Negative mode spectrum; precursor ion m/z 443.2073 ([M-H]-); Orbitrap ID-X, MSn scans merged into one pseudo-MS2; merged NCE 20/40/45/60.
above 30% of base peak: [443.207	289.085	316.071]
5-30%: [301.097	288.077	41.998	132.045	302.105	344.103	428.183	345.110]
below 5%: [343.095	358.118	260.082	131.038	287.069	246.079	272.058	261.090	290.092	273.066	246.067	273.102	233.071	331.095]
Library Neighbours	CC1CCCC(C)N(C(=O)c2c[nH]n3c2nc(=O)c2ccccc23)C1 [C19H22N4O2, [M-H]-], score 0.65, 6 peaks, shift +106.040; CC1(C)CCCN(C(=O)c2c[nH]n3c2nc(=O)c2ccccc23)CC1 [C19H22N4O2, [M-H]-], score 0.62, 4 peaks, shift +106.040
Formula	C26H28N4O3
Diagnostic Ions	41.998 = cyanate
Class	Carboxylic acids and derivatives / Amino acids, peptides, and analogues
Smiles	COc1ccc2[nH]cc(C=C3C(=O)Nc4ccc(NC(=O)CCN5CCCCC5)cc43)c2c1
